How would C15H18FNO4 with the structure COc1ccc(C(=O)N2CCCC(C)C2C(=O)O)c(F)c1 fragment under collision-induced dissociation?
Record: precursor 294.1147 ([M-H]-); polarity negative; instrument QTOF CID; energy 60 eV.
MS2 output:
strong (>30%): 172.0405 [C10H6NO2-] 200.0720 [C12H10NO2-]
medium (5-30%): 146.0243 [C8H4NO2-] 160.0399 [C9H6NO2-] 184.0407 [C11H6NO2-] 198.0561 [C12H8NO2-]
weak (<5%): 105.0343 [C7H5O-] 117.0218 [C7H3NO-] 144.0454 [C9H6NO-] 145.0302 159.0334 190.0328 [C10H5FNO2-] 197.0476 [C12H7NO2-] 199.0652 [C9H10FNO3-] 214.0885 [C10H13FNO3-] 218.0625 [C12H9FNO2-]
